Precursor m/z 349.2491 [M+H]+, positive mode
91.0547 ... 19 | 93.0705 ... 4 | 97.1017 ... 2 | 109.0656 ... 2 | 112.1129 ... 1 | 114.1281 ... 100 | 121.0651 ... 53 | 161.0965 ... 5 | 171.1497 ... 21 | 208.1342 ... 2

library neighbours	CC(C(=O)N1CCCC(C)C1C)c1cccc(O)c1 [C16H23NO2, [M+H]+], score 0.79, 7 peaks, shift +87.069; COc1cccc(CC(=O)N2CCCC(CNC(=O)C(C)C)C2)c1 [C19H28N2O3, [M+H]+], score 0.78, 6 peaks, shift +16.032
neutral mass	348.2413
formula	C20H32N2O3
diagnostic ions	91.0547 = benzyl/tropylium
smiles	COc1ccccc1CC(C)(CO)NCC(=O)N1C(C)CCCC1C
instrument	Bruker timsTOF Pro 2
collision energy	40 eV
ccs	188.3
